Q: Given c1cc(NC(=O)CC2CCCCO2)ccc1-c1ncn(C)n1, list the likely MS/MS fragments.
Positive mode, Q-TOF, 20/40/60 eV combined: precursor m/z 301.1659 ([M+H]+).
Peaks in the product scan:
67.0544|0.021
81.0701|0.021
85.0651|0.116
92.0497|0.024
119.0606|0.059
134.0720|0.056
146.0720|0.044
147.0792|0.026
158.0707|0.022
173.0835|0.155
175.0988|1.000
201.0777|0.070
217.1092|0.037
301.1668|0.433
CCS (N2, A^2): 181.4
